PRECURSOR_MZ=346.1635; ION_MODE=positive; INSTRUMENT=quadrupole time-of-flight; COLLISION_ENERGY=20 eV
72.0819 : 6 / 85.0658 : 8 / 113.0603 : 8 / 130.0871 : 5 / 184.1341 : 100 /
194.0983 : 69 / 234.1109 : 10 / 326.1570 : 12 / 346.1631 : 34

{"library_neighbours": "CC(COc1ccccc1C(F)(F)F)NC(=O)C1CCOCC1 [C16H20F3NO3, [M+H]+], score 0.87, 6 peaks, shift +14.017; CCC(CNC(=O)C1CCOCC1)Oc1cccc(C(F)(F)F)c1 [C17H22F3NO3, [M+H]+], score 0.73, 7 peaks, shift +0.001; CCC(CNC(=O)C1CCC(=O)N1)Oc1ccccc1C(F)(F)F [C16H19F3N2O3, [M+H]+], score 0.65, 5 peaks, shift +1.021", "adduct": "[M+H]+", "candidate_formulas": "C17H22F3NO3 (+3.0 ppm), C10H25FN5O5P (-4.4 ppm), C11H23F3N5O2P (+6.0 ppm), C12H20F5N5O (-7.5 ppm), C20H19N5O (-7.9 ppm); 51 CHNOPSFCl formulas within 10 ppm", "formula": "C17H22F3NO3", "neutral_losses": "FH (hydrogen fluoride) to 326.1570", "smiles": "CCC(CNC(=O)C1CCOCC1)Oc1ccccc1C(F)(F)F", "name": "N-{2-[2-(trifluoromethyl)phenoxy]butyl}oxane-4-carboxamide"}
